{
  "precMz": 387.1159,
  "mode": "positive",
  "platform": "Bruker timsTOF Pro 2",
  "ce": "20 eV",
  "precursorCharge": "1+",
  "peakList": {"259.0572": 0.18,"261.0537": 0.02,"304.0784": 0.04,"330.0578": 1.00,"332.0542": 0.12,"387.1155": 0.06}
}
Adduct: [M+H]+
Candidate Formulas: C15H22N4O4S2 (+1.0 ppm), C31H14 (-2.4 ppm), C25H19ClO2 (+3.3 ppm), C13H27N2O5PS2 (-3.3 ppm), C19H24Cl2O4 (+9.0 ppm); 163 CHNOPSFCl formulas within 10 ppm
Formula: C15H22N4O4S2
Fragments: 330.0578 C12H16N3O4S2+, 304.0784 C11H18N3O3S2+, 259.0572 C10H15N2O2S2+
Groups: amide; imide; tertiary amine; sulfonamide; urea; piperazine; thiophene
Smiles: Cc1ccc(S(=O)(=O)N2CCN(CC(=O)NC(=O)NC3CC3)CC2)s1
